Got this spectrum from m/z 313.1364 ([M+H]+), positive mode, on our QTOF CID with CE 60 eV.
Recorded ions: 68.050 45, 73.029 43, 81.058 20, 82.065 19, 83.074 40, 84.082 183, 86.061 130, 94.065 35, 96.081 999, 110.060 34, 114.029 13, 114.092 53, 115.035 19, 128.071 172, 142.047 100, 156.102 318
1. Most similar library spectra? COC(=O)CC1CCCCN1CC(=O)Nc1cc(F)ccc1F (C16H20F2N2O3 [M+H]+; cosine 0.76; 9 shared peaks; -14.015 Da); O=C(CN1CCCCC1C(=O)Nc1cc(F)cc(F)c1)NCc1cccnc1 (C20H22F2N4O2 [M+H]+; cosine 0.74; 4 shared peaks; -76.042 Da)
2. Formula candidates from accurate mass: C12H19F3N2O4 (-1.8 ppm), C15H18F2N2O3 (+1.8 ppm), C12H23Cl2FN4 (+2.4 ppm), C13H23F2O4P (-3.5 ppm), C13H17F5N2O (+9.7 ppm); 40 CHNOPSFCl formulas within 10 ppm
3. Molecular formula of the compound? C15H18F2N2O3
4. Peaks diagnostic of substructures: 84.082 = tetrahydropyridinium (piperidine type)
5. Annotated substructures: carboxylic acid, amide, tertiary amine, benzene ring, piperidine, aryl fluoride
6. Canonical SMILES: O=C(O)CCN1CCCCC1C(=O)Nc1cc(F)cc(F)c1
7. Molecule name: 3-{2-[(3,5-difluorophenyl)carbamoyl]piperidin-1-yl}propanoic acid
